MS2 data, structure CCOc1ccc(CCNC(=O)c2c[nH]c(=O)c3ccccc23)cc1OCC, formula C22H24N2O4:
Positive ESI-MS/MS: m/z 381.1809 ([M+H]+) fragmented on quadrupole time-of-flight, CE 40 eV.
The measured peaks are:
(172.040,100) C10H6NO2+,
(165.092,22) C10H13O2+,
(137.060,18) C8H9O2+,
(193.123,11) C12H17O2+,
(144.045,10) C9H6NO+,
(119.050,4) C8H7O+
